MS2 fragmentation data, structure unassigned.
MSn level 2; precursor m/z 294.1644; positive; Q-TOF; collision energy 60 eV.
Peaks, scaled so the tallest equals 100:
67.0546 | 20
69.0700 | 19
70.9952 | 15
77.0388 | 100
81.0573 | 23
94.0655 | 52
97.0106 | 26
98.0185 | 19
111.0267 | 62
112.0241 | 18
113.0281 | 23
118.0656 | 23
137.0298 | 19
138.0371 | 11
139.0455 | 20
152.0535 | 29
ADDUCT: [M+H]+
FORMULA: C15H23N3OS
SMILES: Cc1nc(C2CCCN2C(=O)N(C)C2CCCC2)cs1
NAME: N-cyclopentyl-N-methyl-2-(2-methyl-1,3-thiazol-4-yl)pyrrolidine-1-carboxamide
